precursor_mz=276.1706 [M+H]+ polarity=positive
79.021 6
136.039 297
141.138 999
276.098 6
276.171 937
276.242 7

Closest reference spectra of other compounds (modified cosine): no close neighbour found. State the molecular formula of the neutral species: C15H21N3O2. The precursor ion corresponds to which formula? C15H22N3O2+. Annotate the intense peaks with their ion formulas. 141.138 C8H17N2+, 136.039 C7H6NO2+. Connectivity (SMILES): CN1CC2CN(C(=O)Cc3cncc(O)c3)CC2(C)C1. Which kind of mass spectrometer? Orbitrap ID-X. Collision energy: 20% (normalized).
